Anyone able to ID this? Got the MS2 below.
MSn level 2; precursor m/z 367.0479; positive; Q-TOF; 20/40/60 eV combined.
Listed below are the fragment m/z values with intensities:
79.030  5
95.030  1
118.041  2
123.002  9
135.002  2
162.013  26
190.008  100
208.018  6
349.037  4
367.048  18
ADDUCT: [M+H]+
NEUTRAL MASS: 366.0398
PRECURSOR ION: C15H10F3N4O2S+
FRAGMENTS: 349.037 C15H8F3N4OS+
NEUTRAL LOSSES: H2O (water) to 349.037
FORMULA: C15H9F3N4O2S
RDBE: 12
GROUPS: amide; benzene ring; thiazole; pyrimidine; trifluoromethyl
SMILES: O=C(Nc1cccc(OC(F)(F)F)c1)c1csc(-c2ncccn2)n1
